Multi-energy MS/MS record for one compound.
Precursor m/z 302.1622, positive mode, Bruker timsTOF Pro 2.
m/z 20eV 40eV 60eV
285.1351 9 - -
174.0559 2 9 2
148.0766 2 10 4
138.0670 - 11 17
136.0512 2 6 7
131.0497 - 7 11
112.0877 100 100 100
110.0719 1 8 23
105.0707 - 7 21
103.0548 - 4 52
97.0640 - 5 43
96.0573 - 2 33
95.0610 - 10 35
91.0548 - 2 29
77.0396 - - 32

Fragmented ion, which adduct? [M+H]+. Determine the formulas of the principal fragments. 148.0766 C9H10NO+, 138.0670 C6H8N3O+, 131.0497 C9H7O+, 112.0877 C5H10N3+, 110.0719 C5H8N3+, 105.0707 C8H9+, 103.0548 C8H7+, 96.0573 C4H6N3+. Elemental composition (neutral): C15H19N5O2. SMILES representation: Cc1cn(C)nc1NC(=O)NCCc1cccc(C(N)=O)c1.
